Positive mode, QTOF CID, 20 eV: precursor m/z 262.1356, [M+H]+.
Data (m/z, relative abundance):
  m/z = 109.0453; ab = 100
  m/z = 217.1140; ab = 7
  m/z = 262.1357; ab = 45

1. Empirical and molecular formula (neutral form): C14H16FN3O
2. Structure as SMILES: Cc1cc(C)n(CC(=O)NCc2ccc(F)cc2)n1
3. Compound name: 2-(3,5-dimethyl-1H-pyrazol-1-yl)-N-[(4-fluorophenyl)methyl]acetamide
